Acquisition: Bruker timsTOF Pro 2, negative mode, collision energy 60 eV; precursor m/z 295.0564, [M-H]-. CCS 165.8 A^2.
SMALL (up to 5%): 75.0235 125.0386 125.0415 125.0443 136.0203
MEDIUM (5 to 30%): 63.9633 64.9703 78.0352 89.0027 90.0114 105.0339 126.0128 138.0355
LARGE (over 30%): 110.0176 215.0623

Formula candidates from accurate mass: C13H13FN2O3S (+2.0 ppm), C18H10F2O2 (-4.1 ppm), C13H16N2O2S2 (-5.6 ppm); 58 CHNOPSFCl formulas within 10 ppm
Which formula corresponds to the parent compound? C13H13FN2O3S
Formula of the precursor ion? C13H12FN2O3S-
For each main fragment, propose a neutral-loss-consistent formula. 110.0176 C6H3FO-; 105.0339 C7H5O-; 90.0114 C6H2O-; 89.0027 C6HO-; 78.0352 C5H4N-; 75.0235 C6H3-; 64.9703 HO2S-; 63.9633 O2S-
Assigned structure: COc1cc(S(=O)(=O)NCc2ccncc2)ccc1F
